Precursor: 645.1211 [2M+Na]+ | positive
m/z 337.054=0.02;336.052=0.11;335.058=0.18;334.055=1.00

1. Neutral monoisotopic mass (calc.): 311.0650
2. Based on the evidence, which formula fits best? C14H17NO3S2
3. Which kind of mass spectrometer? Bruker timsTOF Pro 2
4. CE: stepped 20/40/60 eV
5. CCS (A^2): 247.2
